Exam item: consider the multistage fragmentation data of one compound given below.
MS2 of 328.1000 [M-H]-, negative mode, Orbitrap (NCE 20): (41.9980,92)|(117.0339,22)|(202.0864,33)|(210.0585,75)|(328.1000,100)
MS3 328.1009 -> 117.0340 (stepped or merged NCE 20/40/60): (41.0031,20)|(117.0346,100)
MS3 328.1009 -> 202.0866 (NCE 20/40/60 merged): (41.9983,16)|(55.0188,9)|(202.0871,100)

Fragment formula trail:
C18H18NO3S- -(C10H13NO2S)-> C8H5O-
C18H18NO3S- -(C6H6OS)-> C12H12NO2-
Formula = C18H19NO3S
Smiles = C(CCO)(CCNC(=O)c1cc2ccccc2o1)c1cccs1
